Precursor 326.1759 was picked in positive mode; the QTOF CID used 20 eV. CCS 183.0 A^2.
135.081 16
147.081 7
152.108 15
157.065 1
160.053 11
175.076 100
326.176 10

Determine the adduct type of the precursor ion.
[M+H]+
Which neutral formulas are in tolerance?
C13H29ClN3O2P (+0.1 ppm), C20H23NO3 (+2.6 ppm), C10H21F2N7O3 (+3.8 ppm), C10H21F6N5 (-4.6 ppm); 29 CHNOPSFCl formulas within 10 ppm
Chemical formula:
C20H23NO3
Precursor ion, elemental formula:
C20H24NO3+
Key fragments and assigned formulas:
175.076 C11H11O2+, 160.053 C10H8O2+, 152.108 C9H14NO+, 147.081 C10H11O+, 135.081 C9H11O+
Connectivity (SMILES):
COc1ccc(C2CC2C(=O)NCCc2ccccc2OC)cc1
Known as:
2-(4-methoxyphenyl)-N-[2-(2-methoxyphenyl)ethyl]cyclopropane-1-carboxamide
